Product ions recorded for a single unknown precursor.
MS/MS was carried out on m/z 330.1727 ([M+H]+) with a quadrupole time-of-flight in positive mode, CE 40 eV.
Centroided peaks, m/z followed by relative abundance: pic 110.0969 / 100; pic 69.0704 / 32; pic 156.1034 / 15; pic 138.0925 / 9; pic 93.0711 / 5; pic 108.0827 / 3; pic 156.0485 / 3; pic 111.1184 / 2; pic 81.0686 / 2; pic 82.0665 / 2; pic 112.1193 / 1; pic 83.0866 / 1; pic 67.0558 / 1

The [M+H]+ assignment implies a neutral mass of 330.1727 - 1.0073 = 329.1654 Da.
Accurate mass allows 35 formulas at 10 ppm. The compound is C16H27NO4S (-2.0 ppm, 4 rings plus double bonds).
The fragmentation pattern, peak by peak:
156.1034 C8H14NO2+, loss of C8H14O2S
138.0925 C8H12NO+, loss of C8H16O3S
110.0969 C7H12N+, loss of C9H16O4S
93.0711 C7H9+, loss of C9H19NO4S
69.0704 C5H9+, loss of C11H19NO4S
These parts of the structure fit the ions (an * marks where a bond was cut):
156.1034 *N1CCC2(C(=O)O)CCCC12
138.0925 *C(=O)C12CCCC1N(*)CC2
110.0969 *N1CCC2(*)CCCC12
93.0711 *CC1(*)CCCCC1
Assigned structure CC1(CS(=O)(=O)N2CCC3(C(=O)O)CCCC23)CCCCC1; molecular formula C16H27NO4S.
